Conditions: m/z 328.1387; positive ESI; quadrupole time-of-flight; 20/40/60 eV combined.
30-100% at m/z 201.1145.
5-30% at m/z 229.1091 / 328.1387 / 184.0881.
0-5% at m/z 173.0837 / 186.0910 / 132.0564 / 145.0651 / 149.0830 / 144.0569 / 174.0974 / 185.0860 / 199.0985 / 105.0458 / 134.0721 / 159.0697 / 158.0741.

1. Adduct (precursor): [M+H]+
2. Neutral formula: C14H16F3N5O
3. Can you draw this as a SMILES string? Cc1nnc(N2CCCC2C(=O)NCC(F)(F)F)c(C#N)c1C
